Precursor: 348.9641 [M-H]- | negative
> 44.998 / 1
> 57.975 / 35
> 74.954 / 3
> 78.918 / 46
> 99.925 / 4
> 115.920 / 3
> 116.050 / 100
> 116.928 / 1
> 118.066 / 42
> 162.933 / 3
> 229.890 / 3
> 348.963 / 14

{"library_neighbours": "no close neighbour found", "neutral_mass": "349.9725", "formula": "C14H11BrN2O2S", "diagnostic_ions": "78.918 = bromide", "smiles": "O=C(NC(=S)N1CCc2ccccc21)c1ccc(Br)o1", "instrument": "Orbitrap ID-X, MSn scans merged into one pseudo-MS2", "collision_energy": "stepped or merged NCE 20/30/40/60"}
